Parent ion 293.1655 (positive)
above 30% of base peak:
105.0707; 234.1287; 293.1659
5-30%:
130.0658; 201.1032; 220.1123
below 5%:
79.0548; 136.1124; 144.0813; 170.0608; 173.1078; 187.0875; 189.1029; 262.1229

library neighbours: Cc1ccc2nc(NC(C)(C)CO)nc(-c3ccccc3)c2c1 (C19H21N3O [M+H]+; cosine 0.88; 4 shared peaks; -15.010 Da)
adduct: [M+H]+
candidate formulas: C16H21FN2O2 (-1.7 ppm), C19H20N2O (+2.3 ppm), C17H25O2P (-3.4 ppm), C9H21FN8S (-4.0 ppm), C14H26FO3P (-7.3 ppm); 16 CHNOPSFCl formulas within 10 ppm
formula: C19H20N2O
fragments: 201.1032 C12H13N2O+; 187.0875 C11H11N2O+; 170.0608 C11H8NO+; 130.0658 C9H8N+; 105.0707 C8H9+
diagnostic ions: 130.0658 = indolylmethyl (quinolinium)
groups: amide; benzene ring; indole
name: 2-(1H-indol-3-yl)-N-methyl-N-[(2-methylphenyl)methyl]acetamide
smiles: Cc1ccccc1CN(C)C(=O)Cc1c[nH]c2ccccc12
instrument: Bruker timsTOF Pro 2
collision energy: 20 eV
ccs: 170.6
